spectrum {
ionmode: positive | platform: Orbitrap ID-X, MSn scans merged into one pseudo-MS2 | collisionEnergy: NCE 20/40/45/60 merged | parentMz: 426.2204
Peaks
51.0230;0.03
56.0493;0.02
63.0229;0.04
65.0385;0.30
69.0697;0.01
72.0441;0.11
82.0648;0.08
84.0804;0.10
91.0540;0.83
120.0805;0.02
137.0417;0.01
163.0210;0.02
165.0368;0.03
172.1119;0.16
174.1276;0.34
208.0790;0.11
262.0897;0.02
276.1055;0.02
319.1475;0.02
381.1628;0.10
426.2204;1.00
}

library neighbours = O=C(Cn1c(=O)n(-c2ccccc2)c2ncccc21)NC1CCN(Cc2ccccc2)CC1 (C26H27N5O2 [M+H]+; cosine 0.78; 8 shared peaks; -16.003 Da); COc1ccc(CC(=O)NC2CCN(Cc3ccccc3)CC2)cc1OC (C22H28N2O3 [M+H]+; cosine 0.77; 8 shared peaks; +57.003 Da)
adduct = [M+H]+
candidate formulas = C12H31F3N7O4P (+0.9 ppm), C24H31N3O2S (-1.4 ppm), C18H34Cl2FN5O (+1.6 ppm), C21H33Cl2N5 (+4.3 ppm), C14H32N7O6P (-4.8 ppm); 49 CHNOPSFCl formulas within 5 ppm
formula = C24H31N3O2S
fragments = 381.1628 C22H25N2O2S+, 208.0790 C11H14NOS+, 174.1276 C12H16N+, 172.1119 C12H14N+, 91.0540 C7H7+, 84.0804 C5H10N+, 72.0441 C3H6NO+, 65.0385 C5H5+
diagnostic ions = 91.0540 = benzyl/tropylium; 84.0804 = tetrahydropyridinium (piperidine type)
rdbe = 11
smiles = CN(C)C(=O)c1cc2c(s1)CCC(C(=O)NC1CCN(Cc3ccccc3)CC1)C2
name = N5-(1-BENZYLPIPERIDIN-4-YL)-N2,N2-DIMETHYL-4,5,6,7-TETRAHYDRO-1-BENZOTHIOPHENE-2,5-DICARBOXAMIDE
